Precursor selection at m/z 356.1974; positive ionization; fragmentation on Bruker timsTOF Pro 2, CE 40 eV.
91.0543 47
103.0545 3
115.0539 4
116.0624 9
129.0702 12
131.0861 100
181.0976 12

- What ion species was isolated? [M+H]+
- What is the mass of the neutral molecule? 355.1896
- Identify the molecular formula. C20H25N3O3
- MS2 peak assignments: 181.0976 C9H13N2O2+; 131.0861 C10H11+; 129.0702 C10H9+; 116.0624 C9H8+; 115.0539 C9H7+; 91.0543 C7H7+
- Which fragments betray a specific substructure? 91.0543 = benzyl/tropylium
- Detected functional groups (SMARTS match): amide; imide; tertiary amine; benzene ring; pyrrolidine
- What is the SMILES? CC12CN(CC(=O)NC(c3ccccc3)C3CC3)CC1(C)C(=O)NC2=O
